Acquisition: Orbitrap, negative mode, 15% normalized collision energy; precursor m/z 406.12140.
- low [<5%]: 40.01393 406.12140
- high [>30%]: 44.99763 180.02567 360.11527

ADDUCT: [M+HCOO]-
CANDIDATE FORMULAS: C15H24ClN3O3S (+1.4 ppm), C18H17F2N3O3 (-1.7 ppm), C9H25ClN7O2PS (+4.3 ppm); 47 CHNOPSFCl formulas within 5 ppm
FORMULA: C18H17F2N3O3
SMILES: c1cc(F)cc(F)c1-c1cc(CNC(=O)CCc2c(C)noc2C)no1
